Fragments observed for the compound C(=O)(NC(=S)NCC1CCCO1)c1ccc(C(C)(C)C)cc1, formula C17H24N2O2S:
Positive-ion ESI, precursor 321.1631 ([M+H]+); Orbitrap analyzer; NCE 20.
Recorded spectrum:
dominant: 161.0961 [C11H13O+]	178.1228 [C11H16NO+]	321.1635 [C17H25N2O2S+]
intermediate: 102.0912 [C5H12NO+]
minor: 85.0647 [C5H9O+]	237.1058 [C12H17N2OS+]
